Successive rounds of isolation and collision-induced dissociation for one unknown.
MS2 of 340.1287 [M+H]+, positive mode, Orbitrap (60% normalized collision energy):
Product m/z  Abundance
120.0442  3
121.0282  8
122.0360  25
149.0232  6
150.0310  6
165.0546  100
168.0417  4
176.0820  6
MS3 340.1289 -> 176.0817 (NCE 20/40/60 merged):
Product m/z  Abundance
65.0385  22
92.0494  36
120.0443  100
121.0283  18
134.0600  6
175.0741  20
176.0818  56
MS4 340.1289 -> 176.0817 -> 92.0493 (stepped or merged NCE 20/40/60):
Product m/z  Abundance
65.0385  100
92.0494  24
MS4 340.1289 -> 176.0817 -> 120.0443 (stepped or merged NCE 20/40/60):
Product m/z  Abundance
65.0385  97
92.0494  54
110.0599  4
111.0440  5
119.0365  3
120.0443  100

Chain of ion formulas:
C18H18N3O4+ -(C9H8O3)-> C9H10N3O+ -(C3H4N2O)-> C6H6N+
C18H18N3O4+ -(C9H8O3)-> C9H10N3O+ -(C2H4N2)-> C7H6NO+
{"formula": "C18H17N3O4", "smiles": "c1(OC)c(OC)cccc1C(=O)Nc1ccc(-c2nnc(C)o2)cc1"}
